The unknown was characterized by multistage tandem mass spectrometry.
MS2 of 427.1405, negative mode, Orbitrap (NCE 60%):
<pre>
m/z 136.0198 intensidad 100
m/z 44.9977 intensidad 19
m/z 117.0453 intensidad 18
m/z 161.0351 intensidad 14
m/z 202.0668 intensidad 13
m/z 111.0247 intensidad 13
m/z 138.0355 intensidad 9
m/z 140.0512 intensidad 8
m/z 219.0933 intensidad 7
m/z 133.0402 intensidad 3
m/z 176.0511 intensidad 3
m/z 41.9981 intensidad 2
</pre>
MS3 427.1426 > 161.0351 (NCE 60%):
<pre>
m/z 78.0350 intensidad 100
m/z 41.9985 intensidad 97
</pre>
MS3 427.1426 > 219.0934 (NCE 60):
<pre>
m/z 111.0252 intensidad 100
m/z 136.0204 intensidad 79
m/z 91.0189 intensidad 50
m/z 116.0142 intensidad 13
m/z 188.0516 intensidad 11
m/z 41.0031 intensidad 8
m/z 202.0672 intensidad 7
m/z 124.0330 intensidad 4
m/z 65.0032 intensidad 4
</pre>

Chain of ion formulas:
C21H20FN4O5- -(C13H15FN2O3)-> C8H5N2O2-
C21H20FN4O5- -(C9H8N2O4)-> C12H12FN2O-
Q: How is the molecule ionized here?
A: [M+HCOO]-
Q: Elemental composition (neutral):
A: C20H19FN4O3
Q: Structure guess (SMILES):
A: O=C(NCC(=O)N1CCC(c2noc3cc(F)ccc23)CC1)c1cccnc1
